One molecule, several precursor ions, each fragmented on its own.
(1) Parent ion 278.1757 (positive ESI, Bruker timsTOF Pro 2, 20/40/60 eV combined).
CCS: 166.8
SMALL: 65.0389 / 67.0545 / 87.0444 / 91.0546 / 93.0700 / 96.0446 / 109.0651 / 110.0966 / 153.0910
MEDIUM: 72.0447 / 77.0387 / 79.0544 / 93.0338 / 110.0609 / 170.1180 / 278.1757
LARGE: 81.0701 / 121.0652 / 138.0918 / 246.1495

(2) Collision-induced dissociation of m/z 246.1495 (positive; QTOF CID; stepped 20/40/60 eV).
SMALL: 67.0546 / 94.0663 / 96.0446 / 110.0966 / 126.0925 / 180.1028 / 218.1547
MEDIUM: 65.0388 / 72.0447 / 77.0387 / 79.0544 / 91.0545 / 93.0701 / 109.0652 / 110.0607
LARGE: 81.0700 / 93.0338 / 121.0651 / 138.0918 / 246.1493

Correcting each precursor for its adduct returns 277.1684 from 278.1757 as [M+H]+, 277.1684 from 246.1495 as [M+H-CH3OH]+.
What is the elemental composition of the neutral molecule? C16H23NO3
Which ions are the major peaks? from the [M+H-CH3OH]+ precursor, 138.0918 C8H12NO+; 121.0651 C8H9O+; 93.0338 C6H5O+; 81.0700 C6H9+; 79.0544 C6H7+
Structure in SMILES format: COC(=O)C1C2CCC(C2)C1NC(=O)C1CC=CCC1
